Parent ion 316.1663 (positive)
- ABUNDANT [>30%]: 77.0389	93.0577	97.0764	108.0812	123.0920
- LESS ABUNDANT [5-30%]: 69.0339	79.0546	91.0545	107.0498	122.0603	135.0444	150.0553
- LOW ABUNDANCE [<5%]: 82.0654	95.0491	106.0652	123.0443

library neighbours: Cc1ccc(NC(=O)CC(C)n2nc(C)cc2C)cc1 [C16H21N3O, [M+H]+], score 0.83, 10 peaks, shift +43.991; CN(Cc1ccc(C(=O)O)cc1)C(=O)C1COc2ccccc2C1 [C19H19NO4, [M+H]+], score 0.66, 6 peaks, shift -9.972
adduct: [M+H]+
candidate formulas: C17H21N3O3 (+2.3 ppm), C13H25F3NO2P (+4.8 ppm), C17H24ClF2N (+7.9 ppm); 34 CHNOPSFCl formulas within 10 ppm
formula: C17H21N3O3
precursor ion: C17H22N3O3+
diagnostic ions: 77.0389 = phenyl
smiles: c1(C(=O)O)ccc(NC(=O)CC(C)n2nc(C)cc2C)cc1C
instrument: Bruker timsTOF Pro 2
collision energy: 60 eV
ccs: 182.8
